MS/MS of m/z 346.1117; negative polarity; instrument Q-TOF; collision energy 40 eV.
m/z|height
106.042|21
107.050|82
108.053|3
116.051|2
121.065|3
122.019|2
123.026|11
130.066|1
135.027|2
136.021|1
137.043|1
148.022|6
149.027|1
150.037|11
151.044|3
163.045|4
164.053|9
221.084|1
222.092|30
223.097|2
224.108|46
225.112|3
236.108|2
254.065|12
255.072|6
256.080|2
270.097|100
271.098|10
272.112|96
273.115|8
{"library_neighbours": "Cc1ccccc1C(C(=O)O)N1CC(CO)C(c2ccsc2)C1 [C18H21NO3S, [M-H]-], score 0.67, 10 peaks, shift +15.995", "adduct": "[M-H]-", "neutral_mass": "347.1191", "formula": "C18H21NO4S", "precursor_ion": "C18H20NO4S-", "smiles": "COc1cccc(C(C(=O)O)N2CC(CO)C(c3ccsc3)C2)c1"}
